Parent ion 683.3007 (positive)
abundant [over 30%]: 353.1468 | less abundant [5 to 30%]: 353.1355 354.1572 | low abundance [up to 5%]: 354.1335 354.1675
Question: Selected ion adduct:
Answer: [2M+Na]+
Question: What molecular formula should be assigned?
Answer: C16H21F3N2O2
Question: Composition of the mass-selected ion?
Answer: C32H42F6N4NaO4+
Question: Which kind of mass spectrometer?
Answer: Bruker timsTOF Pro 2
Question: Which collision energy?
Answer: 60 eV
Question: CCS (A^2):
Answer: 255.0
